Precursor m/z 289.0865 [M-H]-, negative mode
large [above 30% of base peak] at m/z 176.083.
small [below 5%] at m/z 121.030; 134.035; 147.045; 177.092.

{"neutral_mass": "290.0934", "formula": "C14H15ClN4O", "fragments": "176.083 C9H10N3O-", "groups": "amide, pyridine, pyrazole, aryl chloride", "name": "4-chloro-N-(5-cyclopentyl-1H-pyrazol-3-yl)pyridine-2-carboxamide", "smiles": "O=C(Nc1cc(C2CCCC2)[nH]n1)c1cc(Cl)ccn1", "instrument": "Bruker timsTOF Pro 2", "collision_energy": "40 eV", "ccs": "174.7"}
